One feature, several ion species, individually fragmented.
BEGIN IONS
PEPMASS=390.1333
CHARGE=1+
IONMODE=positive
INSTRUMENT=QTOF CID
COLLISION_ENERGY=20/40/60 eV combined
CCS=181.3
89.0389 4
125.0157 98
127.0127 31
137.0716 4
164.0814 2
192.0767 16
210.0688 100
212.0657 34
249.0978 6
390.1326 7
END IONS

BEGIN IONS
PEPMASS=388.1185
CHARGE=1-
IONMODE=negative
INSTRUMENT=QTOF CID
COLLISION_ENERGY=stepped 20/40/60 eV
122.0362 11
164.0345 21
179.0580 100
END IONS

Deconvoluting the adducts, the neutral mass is 389.1260 from 390.1333 as [M+H]+; 389.1258 from 388.1185 as [M-H]-.
Formula	C18H20ClN5O3
Fragments	from the [M-H]- precursor, 179.0580 C7H7N4O2-
Smiles	n1(CCCC(=O)NCc2cccc(Cl)c2)cnc2c1c(=O)n(C)c(=O)n2C
